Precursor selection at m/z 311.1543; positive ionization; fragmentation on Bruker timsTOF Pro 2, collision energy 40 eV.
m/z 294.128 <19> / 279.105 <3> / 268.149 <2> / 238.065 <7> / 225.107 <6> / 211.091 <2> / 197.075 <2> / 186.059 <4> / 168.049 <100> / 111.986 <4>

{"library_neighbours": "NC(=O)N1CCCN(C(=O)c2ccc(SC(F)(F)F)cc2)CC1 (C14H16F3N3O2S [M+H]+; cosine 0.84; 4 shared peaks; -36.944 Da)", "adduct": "[M+H]+", "neutral_mass": "310.1463", "formula": "C14H22N4O2S", "precursor_ion": "C14H23N4O2S+", "rdbe": "6", "smiles": "CC(C)(C)c1nc(C(=O)N2CCCN(C(N)=O)CC2)cs1"}
